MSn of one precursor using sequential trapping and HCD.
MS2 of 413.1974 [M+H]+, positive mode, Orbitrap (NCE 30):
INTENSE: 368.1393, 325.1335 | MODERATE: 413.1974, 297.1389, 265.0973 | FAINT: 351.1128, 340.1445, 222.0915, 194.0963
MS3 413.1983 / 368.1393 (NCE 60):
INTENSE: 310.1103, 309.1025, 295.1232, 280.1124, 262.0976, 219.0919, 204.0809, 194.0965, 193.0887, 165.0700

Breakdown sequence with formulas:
C25H25N4O2+, minus C2H7N gives C23H18N3O2+
1. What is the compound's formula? C25H24N4O2
2. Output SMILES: CN(C)Cc1cccc(N=C(c2ccccc2)c2c(O)[nH]c3cc(C(N)=O)ccc23)c1
